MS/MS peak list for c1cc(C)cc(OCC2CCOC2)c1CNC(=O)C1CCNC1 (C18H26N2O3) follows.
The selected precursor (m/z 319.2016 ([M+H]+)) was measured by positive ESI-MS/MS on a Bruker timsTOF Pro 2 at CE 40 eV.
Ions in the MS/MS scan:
83.0500 23
91.0553 5
98.0608 8
105.0707 17
107.0862 5
121.0654 4
131.0861 6
133.1020 13
135.0812 100
143.0862 4
144.0936 5
145.1014 5
146.0734 8
149.0970 7
159.0813 19
159.1174 11
161.0972 45
172.0890 39
175.1125 5
187.1126 49
